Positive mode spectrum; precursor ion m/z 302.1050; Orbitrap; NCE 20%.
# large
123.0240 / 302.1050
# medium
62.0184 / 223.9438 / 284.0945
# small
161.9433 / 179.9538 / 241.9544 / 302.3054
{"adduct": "[M+H]+", "neutral_mass": "301.0975", "candidate_formulas": "C8H20ClN5O3S (+0.6 ppm), C14H12FN5O2 (+0.7 ppm), C10H17F2NO7 (+1.4 ppm), C14H20FNOS2 (+2.3 ppm), C11H16ClF4N3 (+2.8 ppm); 15 CHNOPSFCl formulas within 5 ppm", "formula": "C14H12FN5O2", "smiles": "Cc1nc2nc(NC(=O)c3ccccc3F)[nH]n2c(=O)c1C", "name": "2-fluoro-N-(7-hydroxy-5,6-dimethyl[1,2,4]triazolo[1,5-a]pyrimidin-2-yl)benzamide"}
